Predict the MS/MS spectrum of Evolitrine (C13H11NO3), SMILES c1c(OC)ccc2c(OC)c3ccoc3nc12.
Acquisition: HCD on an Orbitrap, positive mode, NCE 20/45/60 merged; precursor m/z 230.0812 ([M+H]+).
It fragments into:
mz:144.0441 int:4
mz:158.0598 int:8
mz:159.0676 int:21
mz:172.0392 int:5
mz:186.0548 int:9
mz:187.0626 int:8
mz:215.0576 int:46
mz:230.0811 int:100
